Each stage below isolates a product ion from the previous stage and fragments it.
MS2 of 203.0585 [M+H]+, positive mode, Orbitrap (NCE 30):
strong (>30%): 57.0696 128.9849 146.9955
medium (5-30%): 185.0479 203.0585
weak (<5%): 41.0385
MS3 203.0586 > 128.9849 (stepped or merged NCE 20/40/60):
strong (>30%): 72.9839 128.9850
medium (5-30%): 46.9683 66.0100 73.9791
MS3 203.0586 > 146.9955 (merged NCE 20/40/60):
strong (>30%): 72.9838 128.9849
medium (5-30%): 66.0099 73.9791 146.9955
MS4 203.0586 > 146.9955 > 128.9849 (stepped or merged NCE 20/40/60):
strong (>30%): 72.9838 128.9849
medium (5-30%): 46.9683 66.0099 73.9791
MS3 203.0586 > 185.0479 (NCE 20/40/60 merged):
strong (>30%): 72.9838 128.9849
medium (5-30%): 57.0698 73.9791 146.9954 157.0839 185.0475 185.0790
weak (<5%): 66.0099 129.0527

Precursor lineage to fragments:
C8H12ClN2O2+ -(C4H10O)-> C4H2ClN2O+
C8H12ClN2O2+ -(C4H8)-> C4H4ClN2O2+ -(H2O)-> C4H2ClN2O+
C8H12ClN2O2+ -(H2O)-> C8H10ClN2O+
formula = C8H11ClN2O2
smiles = CCC(C)n1cc(Cl)c(C(=O)O)n1
